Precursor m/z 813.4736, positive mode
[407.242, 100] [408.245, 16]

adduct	[2M+H]+
formula	C19H30N6O4
precursor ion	C38H61N12O8+
instrument	Bruker timsTOF Pro 2
collision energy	20 eV
ccs	272.9
